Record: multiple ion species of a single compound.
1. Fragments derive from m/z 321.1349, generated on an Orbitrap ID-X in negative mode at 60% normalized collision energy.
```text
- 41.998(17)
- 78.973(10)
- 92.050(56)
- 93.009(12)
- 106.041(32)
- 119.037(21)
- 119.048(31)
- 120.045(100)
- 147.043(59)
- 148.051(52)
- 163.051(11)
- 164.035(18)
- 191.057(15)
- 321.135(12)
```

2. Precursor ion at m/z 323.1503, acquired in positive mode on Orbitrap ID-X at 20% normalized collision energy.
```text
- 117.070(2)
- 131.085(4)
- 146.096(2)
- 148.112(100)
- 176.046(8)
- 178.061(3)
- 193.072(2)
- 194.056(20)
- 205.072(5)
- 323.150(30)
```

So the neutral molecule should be 322.1422 from 321.1349 as [M-H]-; 322.1430 from 323.1503 as [M+H]+.
Q: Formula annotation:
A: C18H18N4O2
Q: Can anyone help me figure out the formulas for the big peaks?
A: from the [M-H]- precursor, 148.051 C7H6N3O-; 147.043 C7H5N3O-; 119.048 C6H5N3-; 106.041 C5H4N3-; 41.998 CNO-
Q: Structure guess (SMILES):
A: Cc1cc2[nH]c(=O)c(C(=O)N3CCC(c4ccccc4)C3)cn2n1
